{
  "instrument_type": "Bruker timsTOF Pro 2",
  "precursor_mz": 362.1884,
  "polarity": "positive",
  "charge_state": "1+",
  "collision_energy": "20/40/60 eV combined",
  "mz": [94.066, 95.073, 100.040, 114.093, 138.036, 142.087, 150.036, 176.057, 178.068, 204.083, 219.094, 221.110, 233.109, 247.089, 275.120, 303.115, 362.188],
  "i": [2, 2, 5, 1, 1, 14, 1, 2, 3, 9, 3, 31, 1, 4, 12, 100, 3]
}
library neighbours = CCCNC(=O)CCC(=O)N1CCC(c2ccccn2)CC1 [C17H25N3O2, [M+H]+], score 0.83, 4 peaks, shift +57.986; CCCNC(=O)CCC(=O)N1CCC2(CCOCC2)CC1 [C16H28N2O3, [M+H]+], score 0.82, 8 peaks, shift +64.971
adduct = [M+H]+
formula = C19H24FN3O3
fragments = 303.115 C16H16FN2O3+; 221.110 C12H14FN2O+; 142.087 C7H12NO2+
smiles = CCCNC(=O)CCC(=O)N1CCC(c2noc3cc(F)ccc23)CC1
